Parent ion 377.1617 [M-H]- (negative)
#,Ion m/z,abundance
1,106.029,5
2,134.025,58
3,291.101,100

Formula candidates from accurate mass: C21H22N4O3 (-0.6 ppm), C15H27ClF4N2O2 (-2.0 ppm), C16H31ClF3O2P (-3.3 ppm); 86 CHNOPSFCl formulas within 10 ppm. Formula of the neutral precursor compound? C21H22N4O3. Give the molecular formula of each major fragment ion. 134.025 C7H4NO2-, 106.029 C6H4NO-. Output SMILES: CCNC(=O)COc1ccc(NC(=O)c2ccc3nc(C)c(C)nc3c2)cc1. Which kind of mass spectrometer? Bruker timsTOF Pro 2. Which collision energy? 40 eV. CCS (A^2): 219.6.
